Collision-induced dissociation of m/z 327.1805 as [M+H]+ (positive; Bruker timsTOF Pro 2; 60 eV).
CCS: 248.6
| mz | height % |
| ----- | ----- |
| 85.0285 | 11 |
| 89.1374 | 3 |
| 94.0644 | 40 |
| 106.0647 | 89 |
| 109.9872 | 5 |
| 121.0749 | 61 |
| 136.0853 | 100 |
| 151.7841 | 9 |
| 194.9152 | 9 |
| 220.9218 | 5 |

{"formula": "C18H22N4O2", "smiles": "CN(C)c1ccc(CNC(=O)C2NCCOc3ccccc32)cn1"}
